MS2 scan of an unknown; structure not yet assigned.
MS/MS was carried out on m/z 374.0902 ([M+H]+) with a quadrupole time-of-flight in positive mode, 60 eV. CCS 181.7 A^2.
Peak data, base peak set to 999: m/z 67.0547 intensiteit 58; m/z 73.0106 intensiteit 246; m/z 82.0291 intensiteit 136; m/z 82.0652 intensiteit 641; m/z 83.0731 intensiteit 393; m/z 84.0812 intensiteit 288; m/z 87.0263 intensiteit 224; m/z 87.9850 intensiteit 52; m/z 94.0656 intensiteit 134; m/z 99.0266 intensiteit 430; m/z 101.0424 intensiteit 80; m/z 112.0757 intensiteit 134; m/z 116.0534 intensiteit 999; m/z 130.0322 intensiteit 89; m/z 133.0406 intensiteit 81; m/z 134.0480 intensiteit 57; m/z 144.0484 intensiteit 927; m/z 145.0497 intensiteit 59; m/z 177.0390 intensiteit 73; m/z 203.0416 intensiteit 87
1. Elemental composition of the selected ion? C14H15F3N5O2S+
2. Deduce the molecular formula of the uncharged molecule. C14H14F3N5O2S
3. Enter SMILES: O=C1NCCCCC1Sc1nnnn1-c1ccc(OC(F)(F)F)cc1
